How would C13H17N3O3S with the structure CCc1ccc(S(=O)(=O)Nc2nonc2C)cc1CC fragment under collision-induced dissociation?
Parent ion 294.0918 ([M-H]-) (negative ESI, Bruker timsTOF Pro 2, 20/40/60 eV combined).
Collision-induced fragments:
minor, up to 5%: [197.027, 149.098, 63.963 [O2S-]]
intermediate, 5 to 30%: [294.092 [C13H16N3O3S-], 253.065, 237.071, 213.060, 133.103 [C10H13-]]
dominant, over 30%: [197.064 [C10H13O2S-]]
CCS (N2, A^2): 170.3
